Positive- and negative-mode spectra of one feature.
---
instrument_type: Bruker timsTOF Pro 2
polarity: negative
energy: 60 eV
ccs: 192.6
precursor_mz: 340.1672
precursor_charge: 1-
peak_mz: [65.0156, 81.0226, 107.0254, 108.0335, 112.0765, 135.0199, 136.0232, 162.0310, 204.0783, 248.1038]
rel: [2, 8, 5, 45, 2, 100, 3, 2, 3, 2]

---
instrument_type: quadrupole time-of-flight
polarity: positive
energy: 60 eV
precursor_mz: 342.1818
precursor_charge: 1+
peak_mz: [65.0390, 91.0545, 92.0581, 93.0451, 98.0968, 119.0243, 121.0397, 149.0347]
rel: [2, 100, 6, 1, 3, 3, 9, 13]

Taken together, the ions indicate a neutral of 341.1745 from 340.1672 as [M-H]-; 341.1745 from 342.1818 as [M+H]+.
- Formula: C19H23N3O3
- Dominant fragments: from the [M+H]+ precursor, 149.0347 C7H5N2O2+; 121.0397 C6H5N2O+; 119.0243 C6H3N2O+; 91.0545 C7H7+
- 2D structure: N1(C(=O)Nc2ccnc(OCc3ccccc3)c2)CCC(C(C)O)C1
- Which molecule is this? N-[2-(benzyloxy)pyridin-4-yl]-3-(1-hydroxyethyl)pyrrolidine-1-carboxamide
